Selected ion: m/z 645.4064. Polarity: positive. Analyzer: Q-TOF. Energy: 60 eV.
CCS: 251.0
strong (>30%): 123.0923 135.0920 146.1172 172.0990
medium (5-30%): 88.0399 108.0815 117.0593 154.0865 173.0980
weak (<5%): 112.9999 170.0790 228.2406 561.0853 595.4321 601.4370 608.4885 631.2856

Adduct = [2M+H]+
Formula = C16H26N4O3
Smiles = COC1CN(C(=O)NCc2c(C3CC3)cnn2C)C(C)(CO)C1
